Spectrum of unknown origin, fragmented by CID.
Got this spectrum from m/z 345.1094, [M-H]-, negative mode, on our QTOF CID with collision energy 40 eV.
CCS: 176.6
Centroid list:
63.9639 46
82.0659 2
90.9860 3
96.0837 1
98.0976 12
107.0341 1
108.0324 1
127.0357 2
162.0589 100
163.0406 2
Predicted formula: C15H20F2N2O3S
Moieties: urea; benzene ring; aryl fluoride
Which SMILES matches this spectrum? Cc1cc(F)c(CNC(=O)N2CCS(=O)(=O)CCC2C)c(F)c1
Annotated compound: N-[(2,6-difluoro-4-methylphenyl)methyl]-5-methyl-1,1-dioxo-1lambda6,4-thiazepane-4-carboxamide
